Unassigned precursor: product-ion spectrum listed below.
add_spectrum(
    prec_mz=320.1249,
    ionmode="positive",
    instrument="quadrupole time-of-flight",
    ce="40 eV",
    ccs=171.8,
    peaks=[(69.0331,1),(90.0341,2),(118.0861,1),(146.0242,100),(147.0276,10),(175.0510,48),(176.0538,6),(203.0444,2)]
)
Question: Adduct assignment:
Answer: [M+H]+
Question: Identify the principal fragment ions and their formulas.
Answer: 175.0510 C9H7N2O2+; 146.0242 C8H4NO2+
Question: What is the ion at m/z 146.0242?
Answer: C8H4NO2+
Question: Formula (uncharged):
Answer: C15H17N3O5
Question: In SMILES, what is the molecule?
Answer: COC(=O)CC(C)NC(=O)Cn1c(=O)[nH]c2ccccc2c1=O
